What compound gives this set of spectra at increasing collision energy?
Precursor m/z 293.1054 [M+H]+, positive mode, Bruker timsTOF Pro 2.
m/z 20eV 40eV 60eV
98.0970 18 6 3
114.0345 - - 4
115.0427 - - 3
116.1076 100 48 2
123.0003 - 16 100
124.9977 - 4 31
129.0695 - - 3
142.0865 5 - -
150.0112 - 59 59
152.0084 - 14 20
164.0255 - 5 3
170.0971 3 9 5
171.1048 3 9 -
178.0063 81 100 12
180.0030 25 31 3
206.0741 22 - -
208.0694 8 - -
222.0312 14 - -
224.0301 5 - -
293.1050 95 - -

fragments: 222.0312 C11H9ClNO2+, 178.0063 C9H5ClNO+, 150.0112 C8H5ClN+, 116.1076 C6H14NO+, 98.0970 C6H12N+
formula: C15H17ClN2O2
smiles: CC1(C)CN(C(=O)c2[nH]c3ccccc3c2Cl)CCO1
